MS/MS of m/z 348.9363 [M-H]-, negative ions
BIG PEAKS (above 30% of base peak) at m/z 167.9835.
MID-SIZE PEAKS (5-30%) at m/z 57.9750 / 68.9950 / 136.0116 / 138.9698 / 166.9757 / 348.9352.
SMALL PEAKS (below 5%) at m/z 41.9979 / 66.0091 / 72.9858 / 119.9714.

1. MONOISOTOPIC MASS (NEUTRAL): 349.9449
2. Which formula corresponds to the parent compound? C10H6BrF3N4S
3. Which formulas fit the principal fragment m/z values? 167.9835 C3HF3N3S-; 136.0116 C3HF3N3-; 68.9950 CF3-; 57.9750 CNS-
4. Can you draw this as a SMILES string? FC(F)(F)c1nnc2n1NC(c1ccc(Br)cc1)S2
5. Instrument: Orbitrap ID-X
6. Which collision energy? stepped or merged NCE 15/20/60
